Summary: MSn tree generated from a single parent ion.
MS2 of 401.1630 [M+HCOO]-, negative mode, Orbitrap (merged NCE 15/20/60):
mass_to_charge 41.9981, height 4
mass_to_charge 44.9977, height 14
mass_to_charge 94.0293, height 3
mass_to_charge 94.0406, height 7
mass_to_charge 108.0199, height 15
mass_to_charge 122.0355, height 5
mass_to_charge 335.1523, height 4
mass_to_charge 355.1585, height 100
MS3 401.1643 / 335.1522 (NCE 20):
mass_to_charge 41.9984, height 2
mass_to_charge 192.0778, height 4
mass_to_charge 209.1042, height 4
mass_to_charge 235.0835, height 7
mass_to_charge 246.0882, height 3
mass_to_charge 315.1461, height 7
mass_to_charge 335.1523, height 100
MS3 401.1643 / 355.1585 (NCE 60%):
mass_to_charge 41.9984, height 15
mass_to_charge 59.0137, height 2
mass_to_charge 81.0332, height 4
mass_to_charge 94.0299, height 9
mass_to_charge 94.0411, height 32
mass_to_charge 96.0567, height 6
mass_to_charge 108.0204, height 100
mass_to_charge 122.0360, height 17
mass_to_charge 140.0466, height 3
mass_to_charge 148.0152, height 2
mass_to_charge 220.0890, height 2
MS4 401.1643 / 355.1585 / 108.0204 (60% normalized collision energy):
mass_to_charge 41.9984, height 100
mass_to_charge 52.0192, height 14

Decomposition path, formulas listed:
C17H23F2N4O5-, minus CH3FO2 gives C16H20FN4O3-
C17H23F2N4O5-, minus CH2O2 gives C16H21F2N4O3-, minus C12H19F2NO2 gives C4H2N3O-
1. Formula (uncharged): C16H22F2N4O3
2. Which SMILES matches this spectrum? O1CCN(C(=O)Cn2ccc(NC(=O)C3CCC(F)(F)CC3)n2)CC1
